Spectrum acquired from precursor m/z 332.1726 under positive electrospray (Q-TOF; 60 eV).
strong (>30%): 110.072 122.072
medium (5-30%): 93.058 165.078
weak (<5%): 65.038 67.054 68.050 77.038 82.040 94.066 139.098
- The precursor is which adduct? [M+H]+
- Identify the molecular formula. C16H21N5O3
- Candidate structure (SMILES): O=C(NCc1nnc2n1CCC2)NCC(O)COc1ccccc1
- What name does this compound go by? 1-(2-hydroxy-3-phenoxypropyl)-3-({5H,6H,7H-pyrrolo[2,1-c][1,2,4]triazol-3-yl}methyl)urea
